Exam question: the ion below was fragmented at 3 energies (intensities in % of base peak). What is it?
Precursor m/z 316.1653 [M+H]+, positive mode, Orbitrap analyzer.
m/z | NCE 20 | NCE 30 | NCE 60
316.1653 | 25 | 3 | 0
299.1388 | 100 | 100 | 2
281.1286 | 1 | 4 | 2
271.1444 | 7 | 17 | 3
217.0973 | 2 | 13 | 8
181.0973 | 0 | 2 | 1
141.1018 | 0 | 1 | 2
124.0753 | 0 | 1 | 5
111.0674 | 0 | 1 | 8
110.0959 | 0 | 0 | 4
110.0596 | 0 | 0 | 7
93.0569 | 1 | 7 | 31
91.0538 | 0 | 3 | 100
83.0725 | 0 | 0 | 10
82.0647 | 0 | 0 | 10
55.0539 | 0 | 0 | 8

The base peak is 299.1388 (C17H19N2O3+) when the collision energy is low and 91.0538 (C7H7+) when it is high.
1. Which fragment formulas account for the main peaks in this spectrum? 299.1388 C17H19N2O3+, 271.1444 C16H19N2O2+, 217.0973 C12H13N2O2+, 93.0569 C6H7N+, 91.0538 C7H7+, 82.0647 C5H8N+
2. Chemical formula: C17H21N3O3
3. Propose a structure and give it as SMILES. NC(=O)C1CCN(C2CC(=O)N(Cc3ccccc3)C2=O)CC1
